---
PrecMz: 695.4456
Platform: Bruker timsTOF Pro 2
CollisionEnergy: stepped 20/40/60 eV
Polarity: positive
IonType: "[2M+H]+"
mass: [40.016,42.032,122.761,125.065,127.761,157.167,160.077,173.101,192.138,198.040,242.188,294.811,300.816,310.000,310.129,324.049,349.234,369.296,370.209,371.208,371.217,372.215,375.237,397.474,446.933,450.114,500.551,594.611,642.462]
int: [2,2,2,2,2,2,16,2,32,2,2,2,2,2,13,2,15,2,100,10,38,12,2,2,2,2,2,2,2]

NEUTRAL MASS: 347.2209
FORMULA: C19H29N3O3
FRAGMENTS: 192.138 C12H18NO+, 160.077 C10H10NO+
GROUPS: amide, urea, benzene ring, piperidine
SMILES: CC(C)(C)C(NC(N)=O)C(=O)N1CCC(COc2ccccc2)CC1
